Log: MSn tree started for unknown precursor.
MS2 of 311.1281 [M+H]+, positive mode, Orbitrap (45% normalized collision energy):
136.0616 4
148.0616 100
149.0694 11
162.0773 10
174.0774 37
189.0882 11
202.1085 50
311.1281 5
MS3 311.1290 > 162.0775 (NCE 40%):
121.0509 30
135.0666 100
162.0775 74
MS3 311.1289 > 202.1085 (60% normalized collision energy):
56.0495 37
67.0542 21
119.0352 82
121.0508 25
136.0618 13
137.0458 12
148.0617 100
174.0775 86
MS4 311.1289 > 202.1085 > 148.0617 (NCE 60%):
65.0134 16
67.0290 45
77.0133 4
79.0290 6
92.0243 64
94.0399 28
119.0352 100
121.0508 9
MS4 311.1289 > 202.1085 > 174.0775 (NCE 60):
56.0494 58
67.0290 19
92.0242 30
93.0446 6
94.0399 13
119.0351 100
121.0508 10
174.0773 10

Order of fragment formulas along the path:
C12H19N6O2S+ -(C5H11NO2S)-> C7H8N5+
C12H19N6O2S+ -(C2H7NO2S)-> C10H12N5+ -(C4H6)-> C6H6N5+
C12H19N6O2S+ -(C2H7NO2S)-> C10H12N5+ -(C2H4)-> C8H8N5+
formula	C12H18N6O2S
smiles	CCS(=O)(=O)NC1CCN(c2ncnc3nc[nH]c23)CC1
